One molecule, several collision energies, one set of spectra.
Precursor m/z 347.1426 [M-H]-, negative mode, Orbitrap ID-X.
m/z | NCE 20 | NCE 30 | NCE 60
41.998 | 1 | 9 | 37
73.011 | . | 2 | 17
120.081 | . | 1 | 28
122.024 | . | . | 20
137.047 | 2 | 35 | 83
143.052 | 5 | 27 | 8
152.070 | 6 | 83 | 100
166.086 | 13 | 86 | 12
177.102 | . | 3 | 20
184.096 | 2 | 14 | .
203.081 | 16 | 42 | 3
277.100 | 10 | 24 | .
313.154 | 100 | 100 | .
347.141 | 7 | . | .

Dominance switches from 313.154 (C18H21N2O3-) to 152.070 (C8H10NO2-) across the collision energy range.
What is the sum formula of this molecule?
C18H24N2O3S
Structure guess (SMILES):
Cc1c(C)cccc1NC(=O)CN1C(=O)C(CC)SC(CC)C1=O
